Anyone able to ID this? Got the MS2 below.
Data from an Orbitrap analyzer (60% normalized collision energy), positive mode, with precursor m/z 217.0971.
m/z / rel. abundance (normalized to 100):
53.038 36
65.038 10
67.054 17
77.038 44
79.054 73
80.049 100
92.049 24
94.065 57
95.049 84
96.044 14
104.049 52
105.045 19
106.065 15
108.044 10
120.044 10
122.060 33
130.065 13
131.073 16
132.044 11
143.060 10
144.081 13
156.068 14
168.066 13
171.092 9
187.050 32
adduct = [M+H]+
neutral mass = 216.0899
fragments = 187.050 C10H7N2O2+; 156.068 C10H8N2+; 143.060 C9H7N2+
neutral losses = C3H6O2 (C3H6O2 (methyl acetate or propionic acid)) to 143.060
formula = C12H12N2O2
groups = carboxylic acid, pyridine, imidazole
smiles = Cc1c(C(=O)O)ccc2cnc(C3CC3)n12
